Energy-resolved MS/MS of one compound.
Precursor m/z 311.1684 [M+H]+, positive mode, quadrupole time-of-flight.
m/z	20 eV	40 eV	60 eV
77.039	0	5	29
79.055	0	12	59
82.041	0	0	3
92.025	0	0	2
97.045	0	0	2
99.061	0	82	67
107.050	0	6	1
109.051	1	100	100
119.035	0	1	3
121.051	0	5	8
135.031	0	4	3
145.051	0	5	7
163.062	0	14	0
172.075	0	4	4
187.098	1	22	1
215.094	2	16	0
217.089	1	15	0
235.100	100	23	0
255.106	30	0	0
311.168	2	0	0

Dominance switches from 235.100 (C11H12FN4O+) to 109.051 (C4H5N4+) across the collision energy range.
FORMULA: C15H20F2N4O
SMILES: CC(C)(C)n1cc(C#N)c(NC(=O)C2CCC(F)(F)CC2)n1
